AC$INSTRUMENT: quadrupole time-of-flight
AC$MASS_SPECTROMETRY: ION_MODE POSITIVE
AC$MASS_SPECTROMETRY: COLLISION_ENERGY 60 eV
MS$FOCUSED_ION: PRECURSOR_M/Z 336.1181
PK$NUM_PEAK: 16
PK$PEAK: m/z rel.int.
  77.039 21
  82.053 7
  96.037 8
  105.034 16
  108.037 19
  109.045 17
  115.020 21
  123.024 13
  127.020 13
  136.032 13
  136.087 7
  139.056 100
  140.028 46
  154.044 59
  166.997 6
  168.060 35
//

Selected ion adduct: [M+H]+. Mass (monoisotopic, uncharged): 335.1104. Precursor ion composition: C16H19FN3O2S+. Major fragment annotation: 168.060 C7H10N3S+, 154.044 C6H8N3S+, 139.056 C8H8FO+. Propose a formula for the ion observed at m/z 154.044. C6H8N3S+. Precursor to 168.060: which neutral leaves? C9H9FO2. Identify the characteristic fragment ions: 109.045 = fluorobenzyl; 105.034 = benzoyl; 77.039 = phenyl. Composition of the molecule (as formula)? C16H18FN3O2S. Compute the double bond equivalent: 9. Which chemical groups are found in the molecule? ester, methoxy, thioether, benzene ring, aryl fluoride. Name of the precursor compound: methyl 2-fluoro-4-({5H,6H,7H,8H,9H-[1,2,4]triazolo[4,3-a]azepin-3-ylsulfanyl}methyl)benzoate. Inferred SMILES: COC(=O)c1ccc(CSc2nnc3n2CCCCC3)cc1F.
